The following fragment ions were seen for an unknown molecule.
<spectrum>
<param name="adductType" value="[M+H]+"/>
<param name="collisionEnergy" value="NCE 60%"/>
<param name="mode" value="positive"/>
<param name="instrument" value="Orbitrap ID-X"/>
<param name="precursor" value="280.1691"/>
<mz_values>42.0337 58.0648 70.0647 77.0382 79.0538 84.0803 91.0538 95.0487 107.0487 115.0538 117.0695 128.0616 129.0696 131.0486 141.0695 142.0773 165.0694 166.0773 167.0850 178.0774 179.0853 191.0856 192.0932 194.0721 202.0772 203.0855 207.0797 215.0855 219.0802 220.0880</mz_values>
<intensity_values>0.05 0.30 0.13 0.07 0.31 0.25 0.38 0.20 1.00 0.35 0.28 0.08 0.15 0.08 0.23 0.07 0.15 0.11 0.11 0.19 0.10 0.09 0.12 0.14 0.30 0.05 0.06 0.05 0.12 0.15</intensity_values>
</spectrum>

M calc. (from [M+H]+): 280.1691 - 1.0073 = 279.1618 Da
The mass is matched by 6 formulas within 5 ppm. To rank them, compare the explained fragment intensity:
C19H21NO -1.8 ppm, 91%
C12H18FN7 +3.8 ppm, 63%
C9H19F2N7O -0.3 ppm, 45%
No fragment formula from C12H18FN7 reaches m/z 95.0487, yet C19H21NO explains it as C6H7O+.
Since C19H21NO explains more fragment intensity than any rival, it was chosen (-1.8 ppm, RDBE 10).
Identify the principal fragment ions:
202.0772 C16H10+, loss of C3H12NO
141.0695 C11H9+, loss of C8H13NO
117.0695 C9H9+, loss of C10H13NO
115.0538 C9H7+, loss of C10H15NO
107.0487 C7H7O+, loss of C12H15N
91.0538 C7H7+, loss of C12H15NO; benzyl/tropylium
84.0803 C5H10N+, loss of C14H12O
79.0538 C6H7+, loss of C13H15NO
58.0648 C3H8N+, loss of C16H14O; dimethyliminium
Rough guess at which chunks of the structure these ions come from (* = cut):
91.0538 *Cc1ccccc1*
58.0648 *CN(C)C
Best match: doxepin (C19H21NO), SMILES CN(C)CCC=C1c2ccccc2COc2ccccc21
Assign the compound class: Organoheterocyclic compounds > Benzoxepines > Dibenzoxepines
